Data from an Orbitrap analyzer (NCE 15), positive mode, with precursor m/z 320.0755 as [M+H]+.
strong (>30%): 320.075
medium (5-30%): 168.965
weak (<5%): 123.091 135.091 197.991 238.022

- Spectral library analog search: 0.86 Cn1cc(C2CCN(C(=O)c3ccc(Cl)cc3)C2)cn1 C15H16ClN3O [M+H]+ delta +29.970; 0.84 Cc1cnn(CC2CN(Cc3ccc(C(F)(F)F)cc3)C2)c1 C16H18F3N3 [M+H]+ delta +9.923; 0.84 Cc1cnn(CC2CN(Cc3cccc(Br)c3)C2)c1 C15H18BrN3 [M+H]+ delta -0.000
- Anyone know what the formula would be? C15H18BrN3
- Assign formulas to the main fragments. 168.965 C7H6Br+; 123.091 C7H11N2+
- Best-matching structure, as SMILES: Cc1nccn1CC1CN(Cc2ccccc2Br)C1
